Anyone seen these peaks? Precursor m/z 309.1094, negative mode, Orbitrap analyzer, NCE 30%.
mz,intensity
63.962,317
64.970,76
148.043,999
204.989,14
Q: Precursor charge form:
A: [M-H]-
Q: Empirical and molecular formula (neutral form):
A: C12H20F2N2O3S
Q: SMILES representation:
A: O=C(NC1CCC(F)(F)CC1)N1CCCS(=O)(=O)CC1
